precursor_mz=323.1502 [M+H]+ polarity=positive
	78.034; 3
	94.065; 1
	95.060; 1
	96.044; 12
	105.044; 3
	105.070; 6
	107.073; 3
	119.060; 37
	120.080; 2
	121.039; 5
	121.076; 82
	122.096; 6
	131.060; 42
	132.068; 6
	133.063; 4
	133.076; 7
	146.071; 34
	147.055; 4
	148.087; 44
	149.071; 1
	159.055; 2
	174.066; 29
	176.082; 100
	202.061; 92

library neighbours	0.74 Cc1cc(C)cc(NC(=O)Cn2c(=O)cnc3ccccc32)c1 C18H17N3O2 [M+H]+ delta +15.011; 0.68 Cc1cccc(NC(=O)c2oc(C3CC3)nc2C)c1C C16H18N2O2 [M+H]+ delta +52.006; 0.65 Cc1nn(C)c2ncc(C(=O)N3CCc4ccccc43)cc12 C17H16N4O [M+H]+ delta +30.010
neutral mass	322.1430
candidate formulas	C18H18N4O2 (-0.2 ppm), C15H22ClF3N2 (+1.7 ppm), C11H15FN10O (+4.6 ppm); 21 CHNOPSFCl formulas within 5 ppm
formula	C18H18N4O2
fragments	202.061 C10H8N3O2+, 176.082 C9H10N3O+, 174.066 C9H8N3O+, 148.087 C8H10N3+, 146.071 C8H8N3+, 131.060 C8H7N2+, 121.076 C7H9N2+, 119.060 C7H7N2+
smiles	c1(NC(=O)Nc2cccc(C)c2C)c(C)nc2ccccn2c1=O
instrument	Orbitrap ID-X
collision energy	NCE 60
